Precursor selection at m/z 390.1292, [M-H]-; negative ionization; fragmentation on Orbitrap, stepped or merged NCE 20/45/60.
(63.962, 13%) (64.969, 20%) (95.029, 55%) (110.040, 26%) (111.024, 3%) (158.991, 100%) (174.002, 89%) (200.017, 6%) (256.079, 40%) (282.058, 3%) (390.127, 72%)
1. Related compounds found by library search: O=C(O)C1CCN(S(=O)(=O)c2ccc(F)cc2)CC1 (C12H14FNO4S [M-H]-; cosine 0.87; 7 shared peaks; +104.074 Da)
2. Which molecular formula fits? C19H22FN3O3S
3. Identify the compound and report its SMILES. O=C(CC1CCCCN1S(=O)(=O)c1ccc(F)cc1)NCc1cccnc1
